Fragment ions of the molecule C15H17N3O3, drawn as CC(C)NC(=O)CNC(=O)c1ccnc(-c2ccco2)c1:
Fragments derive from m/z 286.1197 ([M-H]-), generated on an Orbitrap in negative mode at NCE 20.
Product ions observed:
big peaks, above 30% of base peak: 141.0665 / 286.1196. mid-size peaks, 5-30%: 113.0720 / 144.0451 / 201.0664 / 227.0458.
